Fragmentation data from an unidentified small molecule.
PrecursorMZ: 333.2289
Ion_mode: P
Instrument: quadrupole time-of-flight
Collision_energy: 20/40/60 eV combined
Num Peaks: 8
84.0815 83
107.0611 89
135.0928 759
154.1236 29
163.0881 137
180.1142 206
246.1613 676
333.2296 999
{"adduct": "[M+H]+", "neutral_mass": "332.2212", "precursor_ion": "C18H29N4O2+", "fragments": "246.1613 C14H20N3O+, 180.1142 C9H14N3O+, 135.0928 C8H11N2+", "formula": "C18H28N4O2", "rdbe": "7", "groups": "amide, alcohol, tertiary amine, pyrrolidine, pyrazole", "smiles": "c12c(CC(=O)NC3CCCC3N3CCC(O)C3)cnn1CCCC2", "name": "N-[(1R,2S)-2-(3-hydroxypyrrolidin-1-yl)cyclopentyl]-2-{4H,5H,6H,7H-pyrazolo[1,5-a]pyridin-3-yl}acetamide"}
